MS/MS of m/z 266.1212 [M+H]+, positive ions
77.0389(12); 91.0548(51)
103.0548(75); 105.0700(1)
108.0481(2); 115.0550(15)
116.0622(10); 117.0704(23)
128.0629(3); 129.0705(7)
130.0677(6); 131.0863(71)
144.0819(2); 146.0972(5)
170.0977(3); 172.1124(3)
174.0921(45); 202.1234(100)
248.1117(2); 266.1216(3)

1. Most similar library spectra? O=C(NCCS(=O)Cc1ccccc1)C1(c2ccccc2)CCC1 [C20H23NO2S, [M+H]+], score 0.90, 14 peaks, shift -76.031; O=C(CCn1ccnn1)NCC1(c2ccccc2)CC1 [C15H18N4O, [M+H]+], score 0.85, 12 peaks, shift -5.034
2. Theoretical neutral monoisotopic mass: 265.1136
3. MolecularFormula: C14H19NO2S
4. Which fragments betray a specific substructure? 77.0389 = phenyl
5. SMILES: CS(=O)CCNC(=O)C1(c2ccccc2)CCC1
6. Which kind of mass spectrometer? Bruker timsTOF Pro 2
7. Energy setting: 20/40/60 eV combined
8. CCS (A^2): 159.7
